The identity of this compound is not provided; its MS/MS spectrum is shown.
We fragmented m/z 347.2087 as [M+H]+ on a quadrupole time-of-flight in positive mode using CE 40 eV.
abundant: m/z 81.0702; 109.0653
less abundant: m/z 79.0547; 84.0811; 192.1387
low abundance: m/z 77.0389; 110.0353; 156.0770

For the [M+H]+ case the neutral comes to 347.2087 - 1.0073 = 346.2014 Da.
Elemental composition C18H26N4O3 (+2.7 ppm, RDBE 8), picked from 27 formulas within 10 ppm.
Given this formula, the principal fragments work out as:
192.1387 C12H18NO+, loss of C6H9N3O2
109.0653 C7H9O+, loss of C11H18N4O2
84.0811 C5H10N+, loss of C13H17N3O3; tetrahydropyridinium (piperidine type)
81.0702 C6H9+, loss of C12H18N4O3
79.0547 C6H7+, loss of C12H20N4O3
Each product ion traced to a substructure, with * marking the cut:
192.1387 *C1CCN(C(=O)C2=CCCCC2)CC1
109.0653 *C(=O)C1=CCCCC1
84.0811 *C1CCN(*)CC1
81.0702 *C1=CCCCC1
Identified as CCOC(=O)c1c[nH]n(C2CCN(C(=O)C3=CCCCC3)CC2)c1=N (molecular formula C18H26N4O3).
